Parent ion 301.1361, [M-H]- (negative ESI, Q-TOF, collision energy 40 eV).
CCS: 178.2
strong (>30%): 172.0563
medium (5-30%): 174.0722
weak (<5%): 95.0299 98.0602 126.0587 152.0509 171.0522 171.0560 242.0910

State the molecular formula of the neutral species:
C17H19FN2O2
For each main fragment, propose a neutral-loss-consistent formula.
174.0722 C11H9FN-; 172.0563 C11H7FN-
Loss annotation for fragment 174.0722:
C6H9NO2
Which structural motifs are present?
amide, alcohol, benzene ring, aryl fluoride
Proposed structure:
c1(-c2ccc(C(=O)NCC3(CO)CC3)n2C)ccc(F)cc1
